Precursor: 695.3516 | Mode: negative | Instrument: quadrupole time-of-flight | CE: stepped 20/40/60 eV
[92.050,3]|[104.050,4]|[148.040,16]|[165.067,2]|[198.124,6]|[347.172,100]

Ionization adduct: [2M-H]-. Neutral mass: 348.1798. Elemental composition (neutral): C17H24N4O4. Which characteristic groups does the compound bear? carboxylic acid; amide; urea; pyridine; piperidine. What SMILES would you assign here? CN(C)C(=O)N1CCC(C(=O)NC(Cc2ccncc2)C(=O)O)CC1.
